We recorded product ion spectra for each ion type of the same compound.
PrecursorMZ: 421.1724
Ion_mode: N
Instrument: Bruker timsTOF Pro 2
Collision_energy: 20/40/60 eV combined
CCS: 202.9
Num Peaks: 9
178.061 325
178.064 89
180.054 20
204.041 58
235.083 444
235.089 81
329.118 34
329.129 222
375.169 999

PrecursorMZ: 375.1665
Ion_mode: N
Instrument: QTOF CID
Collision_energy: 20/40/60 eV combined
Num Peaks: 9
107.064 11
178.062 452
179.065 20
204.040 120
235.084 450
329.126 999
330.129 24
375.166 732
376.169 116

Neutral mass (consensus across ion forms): 376.1742 from 421.1724 as [M+HCOO]-; 376.1738 from 375.1665 as [M-H]-
Question: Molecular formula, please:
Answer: C18H24N4O5
Question: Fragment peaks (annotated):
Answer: from the [M-H]- precursor, 329.126 C16H17N4O4-; 235.084 C10H11N4O3-; 204.040 C9H6N3O3-; 178.062 C8H8N3O2-
Question: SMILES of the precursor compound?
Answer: CCOC(=O)C1CCCN(CC(=O)Nc2cc(C(N)=O)cc(C(N)=O)c2)C1
